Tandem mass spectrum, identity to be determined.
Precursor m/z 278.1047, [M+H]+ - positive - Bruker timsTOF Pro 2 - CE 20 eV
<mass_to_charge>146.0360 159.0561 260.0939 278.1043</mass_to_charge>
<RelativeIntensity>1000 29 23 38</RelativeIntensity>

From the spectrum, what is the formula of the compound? C15H11N5O. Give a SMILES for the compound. O=C(Nc1ccc2[nH]ccc2c1)c1cnn2cccnc12.
